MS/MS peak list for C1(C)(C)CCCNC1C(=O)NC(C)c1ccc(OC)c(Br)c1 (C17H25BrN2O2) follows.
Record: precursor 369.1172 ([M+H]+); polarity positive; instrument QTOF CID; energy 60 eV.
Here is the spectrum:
intense [30-100%] at m/z 91.054 [C7H7+], 112.112 [C7H14N+], 119.050, 134.073 [C9H10O+].
moderate [5-30%] at m/z 84.081 [C5H10N+], 96.081 [C6H10N+], 97.089 [C6H11N+], 104.062 [C8H8+], 212.991 [C9H10BrO+].
faint [0-5%] at m/z 78.047 [C6H6+], 95.086 [C7H11+], 103.055 [C8H7+], 197.968 [C8H7BrO+].
